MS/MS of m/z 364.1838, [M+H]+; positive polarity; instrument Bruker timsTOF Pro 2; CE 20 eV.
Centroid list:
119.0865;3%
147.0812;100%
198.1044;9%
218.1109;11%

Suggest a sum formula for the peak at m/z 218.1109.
C9H14F2N3O+
Elemental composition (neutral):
C19H23F2N3O2
Elucidated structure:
Cc1cccc2c1OCCC2NC(=O)c1cnn(CC(C)C)c1C(F)F
